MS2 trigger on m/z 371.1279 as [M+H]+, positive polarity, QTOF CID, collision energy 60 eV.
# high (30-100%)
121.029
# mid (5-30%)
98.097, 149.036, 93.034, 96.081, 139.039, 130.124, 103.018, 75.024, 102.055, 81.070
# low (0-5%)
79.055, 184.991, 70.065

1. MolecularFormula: C16H22N2O6S
2. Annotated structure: S(=O)(=O)(NCC(=O)N1CCCC(COC)C1)c1ccc(C(=O)O)cc1
3. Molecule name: 4-({2-[3-(methoxymethyl)piperidin-1-yl]-2-oxoethyl}sulfamoyl)benzoic acid
